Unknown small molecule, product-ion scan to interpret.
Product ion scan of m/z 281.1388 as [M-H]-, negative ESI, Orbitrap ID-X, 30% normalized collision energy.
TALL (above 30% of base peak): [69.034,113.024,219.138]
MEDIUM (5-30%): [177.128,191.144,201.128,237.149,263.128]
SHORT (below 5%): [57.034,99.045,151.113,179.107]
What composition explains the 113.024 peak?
C5H5O3-
Which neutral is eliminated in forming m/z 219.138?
CH2O3
What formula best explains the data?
C15H22O5
Equivalents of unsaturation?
5
Compound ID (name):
Lactarolide a
Inferred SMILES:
CC1(C)CC2C(O)C3=C(CC(C)(O)C2C1)C(=O)OC3O
In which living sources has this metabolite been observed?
Lactarius scrobiculatus, Lactarius pallidus, Lactarius blennius
